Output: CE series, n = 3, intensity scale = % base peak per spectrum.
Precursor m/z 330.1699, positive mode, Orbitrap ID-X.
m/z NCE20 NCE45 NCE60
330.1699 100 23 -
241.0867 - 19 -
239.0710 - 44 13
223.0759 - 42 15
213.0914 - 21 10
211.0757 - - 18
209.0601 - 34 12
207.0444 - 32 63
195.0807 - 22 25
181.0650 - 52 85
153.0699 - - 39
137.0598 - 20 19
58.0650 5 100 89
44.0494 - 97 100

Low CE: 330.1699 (C19H24NO4+) most intense. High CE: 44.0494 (C2H6N+) most intense.
{"adduct": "[M+H]+", "formula": "C19H23NO4", "smiles": "COC1=CC2C3Cc4ccc(OC)c(O)c4C2(CCN3C)CC1=O", "name": "Sinomenine"}
